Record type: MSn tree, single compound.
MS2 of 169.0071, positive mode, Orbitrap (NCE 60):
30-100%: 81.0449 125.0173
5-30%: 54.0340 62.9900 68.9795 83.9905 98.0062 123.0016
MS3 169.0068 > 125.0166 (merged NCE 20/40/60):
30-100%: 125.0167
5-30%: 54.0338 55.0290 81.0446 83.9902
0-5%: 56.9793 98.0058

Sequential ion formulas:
C6H5N2O2S+ -(CO2)-> C5H5N2S+
Adduct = [M+H]+
Formula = C6H4N2O2S
Smiles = O=C(O)c1csc2nccn12
